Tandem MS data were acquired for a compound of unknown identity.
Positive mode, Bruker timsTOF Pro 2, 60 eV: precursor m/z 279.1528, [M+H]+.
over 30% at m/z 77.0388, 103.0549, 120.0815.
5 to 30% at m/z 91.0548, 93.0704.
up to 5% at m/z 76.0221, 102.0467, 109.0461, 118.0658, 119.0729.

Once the [M+H]+ adduct is accounted for, M = 279.1528 - 1.0073 = 278.1455 Da.
Elemental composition C15H22N2OS (+0.9 ppm, RDBE 6), picked from 18 formulas within 10 ppm.
Formulas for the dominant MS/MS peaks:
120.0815 C8H10N+, loss of C7H13NOS; phenylalanine immonium
103.0549 C8H7+, loss of C7H16N2OS
93.0704 C7H9+, loss of C8H14N2OS
91.0548 C7H7+, loss of C8H16N2OS; benzyl/tropylium
77.0388 C6H5+, loss of C9H18N2OS; phenyl
Spectrum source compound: CCC1CN(C(=O)C(N)Cc2ccccc2)CCS1, C15H22N2OS.
Positional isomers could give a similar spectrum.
